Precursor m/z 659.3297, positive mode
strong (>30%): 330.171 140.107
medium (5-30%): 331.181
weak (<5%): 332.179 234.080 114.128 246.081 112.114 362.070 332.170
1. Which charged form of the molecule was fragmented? [2M+H]+
2. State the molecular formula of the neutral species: C19H23NO4
3. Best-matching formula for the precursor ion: C38H47N2O8+
4. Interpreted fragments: 330.171 C19H24NO4+; 140.107 C8H14NO+
5. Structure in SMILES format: CCC1CCCCN1C(=O)Cc1cc(=O)oc2cc(OC)ccc12
6. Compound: 4-[2-(2-ethylpiperidin-1-yl)-2-oxoethyl]-7-methoxy-2H-chromen-2-one
7. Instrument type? Bruker timsTOF Pro 2
8. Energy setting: 40 eV
